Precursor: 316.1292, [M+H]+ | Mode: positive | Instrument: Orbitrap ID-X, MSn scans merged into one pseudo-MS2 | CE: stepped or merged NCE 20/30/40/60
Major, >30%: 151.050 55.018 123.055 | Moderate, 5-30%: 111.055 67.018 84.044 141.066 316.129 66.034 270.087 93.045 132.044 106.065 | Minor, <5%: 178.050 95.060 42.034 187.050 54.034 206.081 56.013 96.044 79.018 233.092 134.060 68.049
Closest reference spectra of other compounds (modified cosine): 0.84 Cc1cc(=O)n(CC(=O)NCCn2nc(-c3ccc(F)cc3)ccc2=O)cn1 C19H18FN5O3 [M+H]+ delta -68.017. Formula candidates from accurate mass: C16H17N3O4 (+0.1 ppm), C14H19F2N3OS (+0.7 ppm), C12H21F3NO3P (+2.6 ppm), C17H13N7 (-4.2 ppm); 22 CHNOPSFCl formulas within 5 ppm. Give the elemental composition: C16H17N3O4. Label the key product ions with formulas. 270.087 C14H12N3O3+; 151.050 C7H7N2O2+; 123.055 C6H7N2O+; 111.055 C5H7N2O+; 55.018 C3H3O+. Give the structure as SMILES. CCOC(=O)c1ccccc1NC(=O)Cn1cnc(C)cc1=O.
